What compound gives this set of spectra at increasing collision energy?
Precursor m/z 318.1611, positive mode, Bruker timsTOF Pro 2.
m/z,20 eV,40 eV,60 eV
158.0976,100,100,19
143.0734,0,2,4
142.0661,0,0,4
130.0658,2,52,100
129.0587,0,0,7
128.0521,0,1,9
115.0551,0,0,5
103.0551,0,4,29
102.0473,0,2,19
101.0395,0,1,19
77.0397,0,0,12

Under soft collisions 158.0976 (C11H12N+) leads; under hard collisions 130.0658 (C9H8N+) leads.
Adduct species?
[M+H]+
For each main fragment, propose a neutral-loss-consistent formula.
158.0976 C11H12N+; 130.0658 C9H8N+; 103.0551 C8H7+; 102.0473 C8H6+; 101.0395 C8H5+; 77.0397 C6H5+
What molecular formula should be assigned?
C20H19N3O
Output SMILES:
C#Cc1cccc(N(CC)Cc2nnc(-c3ccc(C)cc3)o2)c1
